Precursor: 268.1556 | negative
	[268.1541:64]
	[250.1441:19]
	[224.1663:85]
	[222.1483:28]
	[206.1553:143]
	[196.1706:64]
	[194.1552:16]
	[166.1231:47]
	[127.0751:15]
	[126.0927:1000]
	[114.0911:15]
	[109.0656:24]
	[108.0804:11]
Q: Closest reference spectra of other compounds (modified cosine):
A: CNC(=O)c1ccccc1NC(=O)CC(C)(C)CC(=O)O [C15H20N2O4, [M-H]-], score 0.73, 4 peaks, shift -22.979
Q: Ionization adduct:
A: [M-H]-
Q: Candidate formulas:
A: C14H23NO4 (+0.6 ppm), C12H25F2NOS (+1.4 ppm), C15H19N5 (-4.3 ppm), C8H24N5O3P (+4.5 ppm), C7H20FN7O3 (+6.4 ppm); 11 CHNOPSFCl formulas within 10 ppm
Q: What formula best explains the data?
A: C14H23NO4
Q: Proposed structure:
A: CC1(CNC(=O)C2CCCC(C(=O)O)C2)CCCO1
Q: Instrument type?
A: Bruker timsTOF Pro 2
Q: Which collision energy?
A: 40 eV
Q: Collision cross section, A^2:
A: 164.4
